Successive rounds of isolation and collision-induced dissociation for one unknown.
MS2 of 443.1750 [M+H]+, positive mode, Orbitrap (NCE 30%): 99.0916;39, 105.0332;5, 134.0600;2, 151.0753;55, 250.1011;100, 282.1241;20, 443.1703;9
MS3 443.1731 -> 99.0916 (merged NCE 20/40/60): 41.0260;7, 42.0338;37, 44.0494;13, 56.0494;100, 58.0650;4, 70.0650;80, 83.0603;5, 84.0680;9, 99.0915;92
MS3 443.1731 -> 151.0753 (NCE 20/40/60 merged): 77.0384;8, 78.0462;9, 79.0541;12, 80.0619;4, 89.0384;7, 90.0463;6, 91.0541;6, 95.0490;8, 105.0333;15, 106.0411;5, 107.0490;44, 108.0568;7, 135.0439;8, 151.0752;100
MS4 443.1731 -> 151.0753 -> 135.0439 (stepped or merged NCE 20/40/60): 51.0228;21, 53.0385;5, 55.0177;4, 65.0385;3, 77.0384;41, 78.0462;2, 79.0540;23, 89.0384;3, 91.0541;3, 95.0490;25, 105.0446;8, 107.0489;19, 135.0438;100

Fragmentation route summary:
C22H27N4O4S+ -(C17H16N2O4S)-> C5H11N2+
C22H27N4O4S+ -(C13H16N4O2S)-> C9H11O2+ -(CH4)-> C8H7O2+
formula	C22H26N4O4S
smiles	COc1ccc(CNC(=O)N2CCN(Cc3nc(-c4ccco4)cs3)CC2)cc1OC
